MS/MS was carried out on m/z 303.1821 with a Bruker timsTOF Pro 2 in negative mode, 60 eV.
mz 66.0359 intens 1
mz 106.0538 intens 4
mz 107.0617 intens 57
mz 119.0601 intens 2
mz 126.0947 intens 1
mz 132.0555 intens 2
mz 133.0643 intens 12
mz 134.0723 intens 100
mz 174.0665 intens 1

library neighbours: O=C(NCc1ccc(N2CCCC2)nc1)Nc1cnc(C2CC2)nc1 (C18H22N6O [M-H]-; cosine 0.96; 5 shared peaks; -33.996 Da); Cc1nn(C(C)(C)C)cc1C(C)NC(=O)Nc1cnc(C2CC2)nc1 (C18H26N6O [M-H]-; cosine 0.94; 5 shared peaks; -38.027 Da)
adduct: [M-H]-
formula: C16H24N4O2
fragments: 134.0723 C7H8N3-; 107.0617 C6H7N2-; 106.0538 C6H6N2-
smiles: CC1(C)CN(C(=O)Nc2cnc(C3CC3)nc2)CC(C)(C)O1
